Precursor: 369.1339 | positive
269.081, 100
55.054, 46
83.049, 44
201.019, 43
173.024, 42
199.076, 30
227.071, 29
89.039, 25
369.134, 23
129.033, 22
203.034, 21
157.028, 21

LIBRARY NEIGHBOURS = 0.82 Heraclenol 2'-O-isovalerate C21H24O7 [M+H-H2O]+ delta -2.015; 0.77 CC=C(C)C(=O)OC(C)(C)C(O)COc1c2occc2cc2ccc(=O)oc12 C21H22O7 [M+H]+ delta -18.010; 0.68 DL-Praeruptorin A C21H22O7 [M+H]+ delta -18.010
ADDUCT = [M+H-H2O]+
CANDIDATE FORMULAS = C12H24FN4O7P (+1.4 ppm), C21H22O7 (+1.6 ppm), C15H18N10OS (-3.6 ppm); 63 CHNOPSFCl formulas within 5 ppm
FORMULA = C21H22O7
PRECURSOR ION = C21H21O6+
GROUPS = ester, alcohol, benzene ring, furan
NAME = Tomasin
SMILES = C(C)(C)(O)C(COc1c2occc2cc2ccc(=O)oc12)OC(=O)C(C)=CC
INSTRUMENT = Orbitrap ID-X, MSn scans merged into one pseudo-MS2
COLLISION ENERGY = NCE 15/20/40/60 merged
